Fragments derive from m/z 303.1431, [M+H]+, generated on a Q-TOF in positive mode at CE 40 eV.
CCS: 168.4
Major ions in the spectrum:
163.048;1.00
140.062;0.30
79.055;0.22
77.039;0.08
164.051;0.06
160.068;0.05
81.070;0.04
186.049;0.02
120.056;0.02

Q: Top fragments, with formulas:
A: 163.048 C6H6F3N2+, 140.062 C6H7FN3+, 79.055 C6H7+
Q: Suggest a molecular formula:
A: C13H17F3N4O
Q: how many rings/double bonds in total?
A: 6
Q: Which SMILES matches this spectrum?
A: n1(C)ncc(C(F)(F)F)c1CNC(=O)C1CC(N)C2CC12
